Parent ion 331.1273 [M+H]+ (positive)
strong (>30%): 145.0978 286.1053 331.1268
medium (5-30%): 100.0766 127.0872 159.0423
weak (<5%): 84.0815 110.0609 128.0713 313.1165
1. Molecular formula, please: C15H17F3N2O3
2. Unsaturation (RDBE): 7
3. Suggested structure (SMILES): NC(=O)C1(O)CCCN(C(=O)Cc2ccc(C(F)(F)F)cc2)C1
4. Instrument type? Bruker timsTOF Pro 2
5. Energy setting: 20 eV
6. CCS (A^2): 172.0
